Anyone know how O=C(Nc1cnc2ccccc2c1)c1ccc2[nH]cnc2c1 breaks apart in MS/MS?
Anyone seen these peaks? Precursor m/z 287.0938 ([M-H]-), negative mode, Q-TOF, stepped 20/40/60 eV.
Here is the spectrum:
strong (>30%): 287.094 143.062 117.047
medium (5-30%): 116.051 116.038
weak (<5%): 115.030
